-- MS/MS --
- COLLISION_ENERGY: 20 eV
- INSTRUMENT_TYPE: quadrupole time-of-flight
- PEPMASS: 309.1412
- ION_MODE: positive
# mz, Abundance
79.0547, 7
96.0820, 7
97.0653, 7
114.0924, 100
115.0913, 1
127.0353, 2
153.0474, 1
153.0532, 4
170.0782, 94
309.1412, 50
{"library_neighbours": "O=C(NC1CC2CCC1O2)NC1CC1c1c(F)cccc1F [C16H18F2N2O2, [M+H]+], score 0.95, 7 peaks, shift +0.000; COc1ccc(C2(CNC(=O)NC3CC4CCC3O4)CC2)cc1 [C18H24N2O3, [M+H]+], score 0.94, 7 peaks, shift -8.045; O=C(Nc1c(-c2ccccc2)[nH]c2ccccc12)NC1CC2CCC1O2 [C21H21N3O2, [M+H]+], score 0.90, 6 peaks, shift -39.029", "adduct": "[M+H]+", "neutral_mass": "308.1336", "candidate_formulas": "C7H20F3N6O2P (+0.6 ppm), C16H18F2N2O2 (+0.9 ppm), C10H20F4N2O4 (-6.5 ppm), C22H16N2 (+8.4 ppm); 32 CHNOPSFCl formulas within 10 ppm", "formula": "C16H18F2N2O2", "groups": "urea; benzene ring; aryl fluoride", "smiles": "O=C(NC1CC2CCC1O2)NC1CC1c1ccc(F)cc1F"}
